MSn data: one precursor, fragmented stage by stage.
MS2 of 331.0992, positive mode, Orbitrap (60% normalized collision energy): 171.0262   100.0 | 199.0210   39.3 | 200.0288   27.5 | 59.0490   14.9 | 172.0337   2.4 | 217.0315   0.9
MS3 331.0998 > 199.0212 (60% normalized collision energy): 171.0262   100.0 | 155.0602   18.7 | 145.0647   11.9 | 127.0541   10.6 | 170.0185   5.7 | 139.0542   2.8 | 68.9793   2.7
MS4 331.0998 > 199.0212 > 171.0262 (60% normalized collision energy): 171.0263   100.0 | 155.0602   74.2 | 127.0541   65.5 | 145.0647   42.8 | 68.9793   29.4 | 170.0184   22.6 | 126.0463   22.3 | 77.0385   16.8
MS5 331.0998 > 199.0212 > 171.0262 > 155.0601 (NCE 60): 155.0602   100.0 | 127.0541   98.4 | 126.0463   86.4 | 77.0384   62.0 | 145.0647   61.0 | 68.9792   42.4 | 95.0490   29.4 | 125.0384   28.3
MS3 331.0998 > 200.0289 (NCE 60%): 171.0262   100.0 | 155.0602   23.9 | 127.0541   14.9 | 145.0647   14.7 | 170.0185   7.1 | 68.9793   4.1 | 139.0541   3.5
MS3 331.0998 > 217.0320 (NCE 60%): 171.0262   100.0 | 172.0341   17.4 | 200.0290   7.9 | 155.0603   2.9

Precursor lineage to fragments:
C18H19O4S+ -(C6H12O3)-> C12H7OS+ -(CO)-> C11H7S+
C18H19O4S+ -(C6H11O3)-> C12H8OS+
C18H19O4S+ -(C6H10O2)-> C12H9O2S+
adduct: [M+H]+
formula: C18H18O4S
smiles: O(c1cccc2c3ccccc3[s+]([O-])c12)C(C)(C)C(=O)OCC
